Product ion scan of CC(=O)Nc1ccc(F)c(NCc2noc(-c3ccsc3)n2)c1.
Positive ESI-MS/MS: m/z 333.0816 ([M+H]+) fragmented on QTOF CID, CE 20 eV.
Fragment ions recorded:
- 110.990, 11
- 139.067, 2 C7H8FN2+
- 164.063, 3 C8H7FN3+
- 181.078, 100 C9H10FN2O+
- 206.073, 3
- 291.071, 3 C13H12FN4OS+
- 313.076, 9 C15H13N4O2S+
